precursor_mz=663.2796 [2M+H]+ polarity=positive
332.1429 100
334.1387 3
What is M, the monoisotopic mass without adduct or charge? 331.1354. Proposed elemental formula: C17H21N3O2S. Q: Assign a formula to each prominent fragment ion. 332.1429 C17H22N3O2S+. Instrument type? Bruker timsTOF Pro 2. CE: 20 eV. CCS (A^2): 245.3.
